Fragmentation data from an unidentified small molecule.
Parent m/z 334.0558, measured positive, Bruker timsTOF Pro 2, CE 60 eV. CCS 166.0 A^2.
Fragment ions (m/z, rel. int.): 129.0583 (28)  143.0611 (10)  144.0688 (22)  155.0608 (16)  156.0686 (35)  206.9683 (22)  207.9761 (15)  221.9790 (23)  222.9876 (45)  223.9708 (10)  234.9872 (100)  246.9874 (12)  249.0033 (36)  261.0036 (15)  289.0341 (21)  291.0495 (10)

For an [M+H]+ ion, the uncharged species has mass 334.0558 - 1.0073 = 333.0485 Da.
Elemental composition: C15H16BrN3O, +2.6 ppm, RDBE 9.
Diagnostic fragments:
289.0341 C14H14BrN2+, loss of formamide (or NH3 + CO) (CH3NO)
249.0033 C11H10BrN2+, loss of C4H7NO
234.9872 C10H8BrN2+, loss of C5H9NO
222.9876 C9H8BrN2+, loss of C6H9NO
221.9790 C9H7BrN2+, loss of C6H10NO
206.9683 C9H6BrN+, loss of C6H11N2O
156.0686 C10H8N2+, loss of C5H9BrNO
144.0688 C9H8N2+, loss of C6H9BrNO
129.0583 C9H7N+, loss of C6H10BrN2O
ID: C1CC(C(N)=O)CN(c2ccnc3cc(Br)ccc23)C1  FORMULA: C15H16BrN3O
